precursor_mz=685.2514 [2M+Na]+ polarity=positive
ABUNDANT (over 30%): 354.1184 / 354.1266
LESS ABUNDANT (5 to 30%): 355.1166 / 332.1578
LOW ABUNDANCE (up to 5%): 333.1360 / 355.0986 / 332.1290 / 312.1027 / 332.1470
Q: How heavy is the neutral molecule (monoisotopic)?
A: 331.1308
Q: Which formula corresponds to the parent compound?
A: C15H17F4N3O
Q: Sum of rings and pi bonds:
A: 7
Q: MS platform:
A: Bruker timsTOF Pro 2
Q: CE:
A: 40 eV
Q: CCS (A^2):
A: 248.3
